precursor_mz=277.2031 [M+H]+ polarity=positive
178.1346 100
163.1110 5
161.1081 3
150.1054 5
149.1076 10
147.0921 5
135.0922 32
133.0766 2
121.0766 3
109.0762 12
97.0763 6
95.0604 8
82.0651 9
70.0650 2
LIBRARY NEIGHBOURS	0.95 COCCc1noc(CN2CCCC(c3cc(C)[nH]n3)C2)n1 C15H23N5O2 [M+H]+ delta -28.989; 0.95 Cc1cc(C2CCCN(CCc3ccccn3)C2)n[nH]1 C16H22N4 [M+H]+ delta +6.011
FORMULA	C15H24N4O
FRAGMENTS	178.1346 C10H16N3+, 135.0922 C8H11N2+, 109.0762 C6H9N2+
SMILES	Cc1cc(C2CCCN(CC(=O)NCC3CC3)C2)n[nH]1
INSTRUMENT	Bruker timsTOF Pro 2
COLLISION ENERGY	40 eV
CCS	170.7
